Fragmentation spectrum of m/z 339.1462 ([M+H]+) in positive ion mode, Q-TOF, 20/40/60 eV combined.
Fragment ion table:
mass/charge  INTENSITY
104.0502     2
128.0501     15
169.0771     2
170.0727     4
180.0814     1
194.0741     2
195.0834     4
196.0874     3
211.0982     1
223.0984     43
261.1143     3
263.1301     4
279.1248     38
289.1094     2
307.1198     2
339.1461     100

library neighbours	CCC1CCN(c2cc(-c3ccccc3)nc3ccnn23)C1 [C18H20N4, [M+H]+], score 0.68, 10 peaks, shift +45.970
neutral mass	338.1379
formula	C18H18N4O3
fragments	279.1248 C16H15N4O+, 263.1301 C16H15N4+, 223.0984 C13H11N4+, 196.0874 C12H10N3+
smiles	N1(c2cc(-c3ccccc3)nc3ccnn23)CCC(OC)(C(=O)O)C1
